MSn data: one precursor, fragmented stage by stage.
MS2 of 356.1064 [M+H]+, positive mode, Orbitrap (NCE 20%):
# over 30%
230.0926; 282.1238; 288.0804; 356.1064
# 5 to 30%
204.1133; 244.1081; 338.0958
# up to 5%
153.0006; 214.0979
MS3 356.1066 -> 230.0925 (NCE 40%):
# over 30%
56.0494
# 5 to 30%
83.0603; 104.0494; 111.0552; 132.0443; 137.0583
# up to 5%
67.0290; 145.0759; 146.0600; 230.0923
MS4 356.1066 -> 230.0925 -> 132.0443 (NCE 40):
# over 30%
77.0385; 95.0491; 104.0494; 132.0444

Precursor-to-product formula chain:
C18H18N3O3S+ -(C6H6OS)-> C12H12N3O2+
{"formula": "C18H17N3O3S", "smiles": "O=C1CSC(c2ccco2)N1c1c(C)n(C)n(-c2ccccc2)c1=O"}
